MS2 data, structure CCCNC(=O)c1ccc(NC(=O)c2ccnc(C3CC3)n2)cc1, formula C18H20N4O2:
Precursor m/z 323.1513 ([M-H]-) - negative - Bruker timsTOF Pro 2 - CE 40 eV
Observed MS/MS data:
m/z (Th) = 323.151; 203.082; 118.030; 92.051; 91.029
I = 5; 30; 100; 16; 6
ann = C18H19N4O2-; C11H11N2O2-; C7H4NO-; C6H6N-; C5H3N2-
Ion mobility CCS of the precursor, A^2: 193.1
